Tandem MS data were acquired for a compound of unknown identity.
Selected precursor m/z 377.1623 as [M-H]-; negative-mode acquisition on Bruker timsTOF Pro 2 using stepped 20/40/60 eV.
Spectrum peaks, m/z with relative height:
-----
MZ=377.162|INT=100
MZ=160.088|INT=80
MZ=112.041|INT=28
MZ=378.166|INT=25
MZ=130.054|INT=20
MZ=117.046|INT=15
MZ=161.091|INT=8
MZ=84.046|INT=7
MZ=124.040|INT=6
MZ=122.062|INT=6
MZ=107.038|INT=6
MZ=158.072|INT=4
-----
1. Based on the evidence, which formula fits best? C21H22N4O3
2. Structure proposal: COc1cccc(N2CC(C(=O)N(C)Cc3nc4ccccc4[nH]3)CC2=O)c1
3. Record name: N-[(1H-1,3-benzodiazol-2-yl)methyl]-1-(3-methoxyphenyl)-N-methyl-5-oxopyrrolidine-3-carboxamide
